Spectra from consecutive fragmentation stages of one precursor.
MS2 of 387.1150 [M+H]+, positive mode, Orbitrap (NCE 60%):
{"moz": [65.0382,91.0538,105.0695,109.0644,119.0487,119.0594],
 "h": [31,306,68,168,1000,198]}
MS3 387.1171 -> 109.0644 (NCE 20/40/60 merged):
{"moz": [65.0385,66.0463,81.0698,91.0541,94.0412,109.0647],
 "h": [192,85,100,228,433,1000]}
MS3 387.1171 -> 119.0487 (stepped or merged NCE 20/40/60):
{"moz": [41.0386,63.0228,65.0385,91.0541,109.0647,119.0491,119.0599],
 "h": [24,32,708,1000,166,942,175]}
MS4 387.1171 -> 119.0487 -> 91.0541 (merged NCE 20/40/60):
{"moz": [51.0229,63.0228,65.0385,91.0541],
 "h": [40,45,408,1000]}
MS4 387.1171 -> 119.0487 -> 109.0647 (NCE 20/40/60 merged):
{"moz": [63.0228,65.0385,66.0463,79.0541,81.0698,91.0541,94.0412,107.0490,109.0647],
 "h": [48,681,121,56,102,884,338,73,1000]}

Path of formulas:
C23H19N2O2S+ -(C15H12N2OS)-> C8H7O+ -(CO)-> C7H7+
{"formula": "C23H18N2O2S", "smiles": "Cc1ccc(C(=O)CSc2nccn(-c3cccc4ccccc34)c2=O)cc1"}
